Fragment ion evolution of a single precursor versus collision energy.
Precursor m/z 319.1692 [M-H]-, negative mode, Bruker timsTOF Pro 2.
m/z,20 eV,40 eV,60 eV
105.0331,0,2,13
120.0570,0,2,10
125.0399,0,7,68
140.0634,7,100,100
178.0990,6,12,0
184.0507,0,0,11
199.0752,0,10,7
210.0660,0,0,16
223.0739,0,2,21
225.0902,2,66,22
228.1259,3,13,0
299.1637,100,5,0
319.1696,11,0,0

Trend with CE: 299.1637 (C15H19N6O-) dominant early, 140.0634 (C6H7FN3-) dominant late.
Question: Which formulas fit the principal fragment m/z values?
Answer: 299.1637 C15H19N6O-, 223.0739 C11H7N6-, 178.0990 C9H12N3O-, 140.0634 C6H7FN3-, 120.0570 C6H6N3-
Question: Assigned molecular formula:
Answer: C15H21FN6O
Question: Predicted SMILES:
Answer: CCc1ncnc(N2CCCCC2c2nc(COC)n[nH]2)c1F
